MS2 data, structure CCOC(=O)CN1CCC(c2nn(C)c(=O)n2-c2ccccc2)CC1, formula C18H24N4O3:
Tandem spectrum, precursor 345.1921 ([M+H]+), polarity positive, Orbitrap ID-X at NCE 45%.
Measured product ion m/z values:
| m/z | rel. int. | ion |
|---|---|---|
| 70.0647 | 155 | C4H8N+ |
| 96.0803 | 178 | C6H10N+ |
| 168.1018 | 33 | C9H14NO2+ |
| 228.1127 | 999 | C13H14N3O+ |
| 242.1283 | 27 | C14H16N3O+ |
| 271.1549 | 577 | C15H19N4O+ |
| 317.1604 | 76 | C16H21N4O3+ |
| 345.1915 | 37 | C18H25N4O3+ |
